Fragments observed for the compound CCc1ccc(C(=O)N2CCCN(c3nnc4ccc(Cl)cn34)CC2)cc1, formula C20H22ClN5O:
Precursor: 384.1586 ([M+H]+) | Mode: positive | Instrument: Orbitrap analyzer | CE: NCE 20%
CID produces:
384.1582 100 (C20H23ClN5O+); 133.0641 27 (C9H9O+); 99.0799 2
